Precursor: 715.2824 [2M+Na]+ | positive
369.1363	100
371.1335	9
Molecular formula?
C17H22N4O2S
Instrument:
Bruker timsTOF Pro 2
Energy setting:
20 eV
Collision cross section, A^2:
266.4
